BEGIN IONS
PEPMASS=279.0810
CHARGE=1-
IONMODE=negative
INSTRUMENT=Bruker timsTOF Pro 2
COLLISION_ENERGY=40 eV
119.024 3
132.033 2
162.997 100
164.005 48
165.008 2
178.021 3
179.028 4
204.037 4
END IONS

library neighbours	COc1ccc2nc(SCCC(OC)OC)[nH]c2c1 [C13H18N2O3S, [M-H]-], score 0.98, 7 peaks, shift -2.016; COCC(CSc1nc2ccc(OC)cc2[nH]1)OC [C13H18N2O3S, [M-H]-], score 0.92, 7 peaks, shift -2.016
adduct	[M-H]-
formula	C13H16N2O3S
fragments	179.028 C8H7N2OS-; 164.005 C7H4N2OS-; 162.997 C7H3N2OS-
rdbe	7
smiles	COc1ccc2nc(SCC3COCOC3)[nH]c2c1
